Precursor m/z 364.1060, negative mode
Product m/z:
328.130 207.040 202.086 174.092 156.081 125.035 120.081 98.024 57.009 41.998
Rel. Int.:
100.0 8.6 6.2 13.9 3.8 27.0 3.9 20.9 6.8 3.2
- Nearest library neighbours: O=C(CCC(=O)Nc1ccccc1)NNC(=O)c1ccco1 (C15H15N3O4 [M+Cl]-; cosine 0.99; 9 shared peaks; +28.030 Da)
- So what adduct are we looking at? [M+Cl]-
- Uncharged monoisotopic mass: 329.1376
- Candidate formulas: C12H20ClN7O2 (-0.3 ppm), C12H19F4N3O3 (+1.0 ppm), C17H19N3O4 (-2.9 ppm); 22 CHNOPSFCl formulas within 5 ppm
- Formula: C17H19N3O4
- Interpreted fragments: 328.130 C17H18N3O4-; 207.040 C9H7N2O4-; 202.086 C12H12NO2-; 174.092 C11H12NO-; 125.035 C5H5N2O2-; 120.081 C8H10N-; 98.024 C4H4NO2-; 57.009 CHN2O-
- Substructures: amide; benzene ring; furan
- In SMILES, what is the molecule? Cc1ccc(NC(=O)CCC(=O)NNC(=O)c2ccco2)c(C)c1
- Which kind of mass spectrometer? Orbitrap ID-X
- Collision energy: merged NCE 15/20/60
